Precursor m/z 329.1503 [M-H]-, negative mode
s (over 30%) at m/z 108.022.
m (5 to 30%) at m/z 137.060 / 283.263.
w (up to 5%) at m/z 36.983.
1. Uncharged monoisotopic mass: 330.1580
2. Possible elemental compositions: C18H22N2O4 (-1.2 ppm), C11H27N2O7P (+6.0 ppm), C17H27ClO4 (-6.7 ppm), C19H20F2N2O (+9.7 ppm); 48 CHNOPSFCl formulas within 10 ppm
3. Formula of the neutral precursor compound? C18H22N2O4
4. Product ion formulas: 137.060 C8H9O2-, 108.022 C6H4O2-
5. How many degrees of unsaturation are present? 9
6. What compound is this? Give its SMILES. CCOc1ccc(OCCNC(=O)Cn2cccc(C)c2=O)cc1
7. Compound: N-[2-(4-ethoxyphenoxy)ethyl]-2-(3-methyl-2-oxo-1,2-dihydropyridin-1-yl)acetamide
8. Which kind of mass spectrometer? Bruker timsTOF Pro 2
9. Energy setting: 20/40/60 eV combined
